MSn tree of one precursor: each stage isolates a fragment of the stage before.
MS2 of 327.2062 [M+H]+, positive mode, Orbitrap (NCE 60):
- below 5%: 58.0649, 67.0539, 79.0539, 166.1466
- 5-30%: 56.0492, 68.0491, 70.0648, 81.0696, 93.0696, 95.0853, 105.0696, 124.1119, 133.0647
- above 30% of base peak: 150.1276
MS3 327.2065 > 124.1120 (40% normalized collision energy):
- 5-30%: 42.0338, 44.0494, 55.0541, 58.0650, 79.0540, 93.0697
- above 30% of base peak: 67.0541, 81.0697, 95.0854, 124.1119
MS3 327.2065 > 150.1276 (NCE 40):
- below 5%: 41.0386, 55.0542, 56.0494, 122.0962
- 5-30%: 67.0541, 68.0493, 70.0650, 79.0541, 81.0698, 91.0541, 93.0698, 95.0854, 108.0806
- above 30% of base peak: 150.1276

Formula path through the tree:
C20H27N2O2+ -(C12H13NO2)-> C8H14N+
C20H27N2O2+ -(C10H11NO2)-> C10H16N+
1. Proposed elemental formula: C20H26N2O2
2. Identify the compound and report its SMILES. O=C(C1CCc2ccccc2O1)N1CC(N2CC3CCCC3C2)C1
